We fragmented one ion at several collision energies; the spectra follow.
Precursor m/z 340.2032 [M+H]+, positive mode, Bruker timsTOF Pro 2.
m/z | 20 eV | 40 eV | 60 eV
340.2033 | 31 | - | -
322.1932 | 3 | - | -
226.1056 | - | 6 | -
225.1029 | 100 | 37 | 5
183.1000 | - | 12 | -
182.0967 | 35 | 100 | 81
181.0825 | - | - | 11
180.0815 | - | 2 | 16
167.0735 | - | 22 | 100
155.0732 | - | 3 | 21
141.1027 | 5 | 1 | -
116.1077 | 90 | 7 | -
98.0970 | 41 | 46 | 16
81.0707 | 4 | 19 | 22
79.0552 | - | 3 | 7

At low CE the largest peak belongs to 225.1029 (C14H13N2O+); by high CE, 167.0735 (C12H9N+) is largest.
fragments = 225.1029 C14H13N2O+; 182.0967 C13H12N+; 180.0815 C13H10N+; 167.0735 C12H9N+; 155.0732 C11H9N+; 116.1077 C6H14NO+; 98.0970 C6H12N+; 81.0707 C6H9+
formula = C20H25N3O2
smiles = CC(NC(=O)NC1CCCCC1O)c1ccc(-c2cccnc2)cc1
name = 3-(2-hydroxycyclohexyl)-1-{1-[4-(pyridin-3-yl)phenyl]ethyl}urea
